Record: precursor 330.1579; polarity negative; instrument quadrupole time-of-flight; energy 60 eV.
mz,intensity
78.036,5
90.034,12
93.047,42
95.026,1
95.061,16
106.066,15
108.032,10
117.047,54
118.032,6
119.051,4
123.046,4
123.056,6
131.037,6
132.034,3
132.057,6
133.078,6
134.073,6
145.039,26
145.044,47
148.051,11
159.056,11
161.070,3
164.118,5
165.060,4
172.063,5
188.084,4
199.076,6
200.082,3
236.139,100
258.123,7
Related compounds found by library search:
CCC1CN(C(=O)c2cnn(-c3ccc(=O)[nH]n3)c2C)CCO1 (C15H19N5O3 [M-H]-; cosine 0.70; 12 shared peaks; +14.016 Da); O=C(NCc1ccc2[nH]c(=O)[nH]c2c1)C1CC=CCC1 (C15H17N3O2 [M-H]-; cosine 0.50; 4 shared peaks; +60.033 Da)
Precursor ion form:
[M-H]-
Monoisotopic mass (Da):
331.1644
Which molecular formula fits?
C16H21N5O3
Unsaturation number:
9
List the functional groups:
amide; morpholine; pyrazole
Can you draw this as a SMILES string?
CCc1c(C(=O)N2CC(C)OC(C)C2)cnn1-c1ccc(=O)[nH]n1
